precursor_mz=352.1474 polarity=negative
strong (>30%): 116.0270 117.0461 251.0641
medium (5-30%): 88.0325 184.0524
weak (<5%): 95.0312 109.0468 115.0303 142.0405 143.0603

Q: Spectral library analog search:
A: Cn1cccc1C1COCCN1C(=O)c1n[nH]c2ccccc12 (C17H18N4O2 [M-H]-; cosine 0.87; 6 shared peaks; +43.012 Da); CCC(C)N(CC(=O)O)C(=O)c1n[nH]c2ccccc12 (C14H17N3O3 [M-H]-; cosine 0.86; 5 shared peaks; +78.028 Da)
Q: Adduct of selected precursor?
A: [M-H]-
Q: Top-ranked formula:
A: C20H20FN3O2
Q: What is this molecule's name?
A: N-[(3-fluorophenyl)methyl]-N-[(oxolan-2-yl)methyl]-1H-indazole-3-carboxamide
Q: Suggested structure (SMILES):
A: O=C(c1n[nH]c2ccccc12)N(Cc1cccc(F)c1)CC1CCCO1
Q: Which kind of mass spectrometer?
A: Bruker timsTOF Pro 2
Q: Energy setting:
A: 60 eV
Q: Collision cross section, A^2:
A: 187.6
